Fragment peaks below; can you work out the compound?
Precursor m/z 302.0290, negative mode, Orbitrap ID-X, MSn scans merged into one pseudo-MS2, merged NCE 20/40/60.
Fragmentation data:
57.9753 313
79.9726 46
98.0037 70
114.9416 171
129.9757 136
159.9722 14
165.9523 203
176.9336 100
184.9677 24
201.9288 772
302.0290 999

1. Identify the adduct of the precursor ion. [M-H]-
2. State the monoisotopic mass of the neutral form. 303.0364
3. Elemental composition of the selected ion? C12H14Cl2N3S-
4. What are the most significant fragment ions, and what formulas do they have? 201.9288 C7H2Cl2NS-, 165.9523 C7HClNS-, 79.9726 C4S-, 57.9753 CNS-
5. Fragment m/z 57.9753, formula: CNS-
6. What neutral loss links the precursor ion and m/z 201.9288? C5H12N2
7. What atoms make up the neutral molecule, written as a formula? C12H15Cl2N3S
8. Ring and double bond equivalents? 6
9. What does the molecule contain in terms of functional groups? tertiary amine, aniline nitrogen, benzene ring, piperazine, aryl chloride
10. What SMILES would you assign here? CN1CCN(C(=S)Nc2ccc(Cl)c(Cl)c2)CC1
11. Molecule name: N-(3,4-dichlorophenyl)-4-methylpiperazine-1-carbothioamide
